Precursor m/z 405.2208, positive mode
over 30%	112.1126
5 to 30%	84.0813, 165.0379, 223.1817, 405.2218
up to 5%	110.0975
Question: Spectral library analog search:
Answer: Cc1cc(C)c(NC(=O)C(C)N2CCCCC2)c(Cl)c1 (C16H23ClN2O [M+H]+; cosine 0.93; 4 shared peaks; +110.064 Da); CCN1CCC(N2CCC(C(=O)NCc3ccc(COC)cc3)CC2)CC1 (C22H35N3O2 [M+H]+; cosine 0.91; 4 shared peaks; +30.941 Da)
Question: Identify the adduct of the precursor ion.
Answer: [M+H]+
Question: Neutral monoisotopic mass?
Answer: 404.2134
Question: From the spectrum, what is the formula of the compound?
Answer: C22H32N2O3S
Question: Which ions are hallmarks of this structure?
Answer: 84.0813 = tetrahydropyridinium (piperidine type)
Question: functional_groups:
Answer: amide, sulfone, tertiary amine, benzene ring, piperidine
Question: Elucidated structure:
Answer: CCN1CCC(N(C(=O)CCS(=O)(=O)c2ccc3c(c2)CCC3)C2CC2)CC1
Question: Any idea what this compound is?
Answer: N-cyclopropyl-3-(2,3-dihydro-1H-indene-5-sulfonyl)-N-(1-ethylpiperidin-4-yl)propanamide
Question: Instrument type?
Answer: Bruker timsTOF Pro 2
Question: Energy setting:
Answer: 40 eV
Question: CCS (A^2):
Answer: 197.9
